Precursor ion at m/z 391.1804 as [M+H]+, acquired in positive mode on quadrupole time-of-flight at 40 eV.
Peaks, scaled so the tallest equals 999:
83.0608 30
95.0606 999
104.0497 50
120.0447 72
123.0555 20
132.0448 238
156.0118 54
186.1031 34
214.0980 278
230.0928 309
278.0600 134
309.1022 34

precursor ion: C19H27N4O3S+
fragments: 278.0600 C12H12N3O3S+, 214.0980 C12H12N3O+, 186.1031 C11H12N3+, 156.0118 C6H6NO2S+, 132.0448 C8H6NO+, 120.0447 C7H6NO+, 104.0497 C7H6N+, 95.0606 C5H7N2+
formula: C19H26N4O3S
groups: amide, sulfonamide, benzene ring, pyrazole
smiles: Cc1cnn(CC(=O)Nc2ccc(S(=O)(=O)N(C)C3CCCCC3)cc2)c1
